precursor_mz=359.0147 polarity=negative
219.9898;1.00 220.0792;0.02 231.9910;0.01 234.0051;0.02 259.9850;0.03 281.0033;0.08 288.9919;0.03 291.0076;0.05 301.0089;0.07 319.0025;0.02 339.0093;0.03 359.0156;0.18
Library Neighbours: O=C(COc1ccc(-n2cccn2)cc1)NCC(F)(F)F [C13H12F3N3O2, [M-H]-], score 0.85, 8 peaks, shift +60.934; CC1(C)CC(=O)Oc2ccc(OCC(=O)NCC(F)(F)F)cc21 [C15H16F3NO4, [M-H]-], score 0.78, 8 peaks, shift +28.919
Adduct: [M-H]-
Candidate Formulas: C10H9ClN6O7 (-0.4 ppm), C14H11F3N2O2S2 (+1.6 ppm), C19H8N2O4S (+4.2 ppm), C12H10F6N2S2 (+8.4 ppm); 169 CHNOPSFCl formulas within 10 ppm
Formula: C14H11F3N2O2S2
Rdbe: 9
Smiles: Cc1nc2c(cc(OCC(=O)NCC(F)(F)F)c3ccsc32)s1
Instrument: Bruker timsTOF Pro 2
Collision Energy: 20 eV
Ccs: 180.4
